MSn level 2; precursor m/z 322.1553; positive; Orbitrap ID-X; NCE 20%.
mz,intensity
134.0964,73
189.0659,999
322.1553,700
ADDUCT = [M+H]+
FORMULA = C19H19N3O2
RDBE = 12
SMILES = n1(CCN2CCc3ccccc3C2)c(=O)[nH]c2ccccc2c1=O
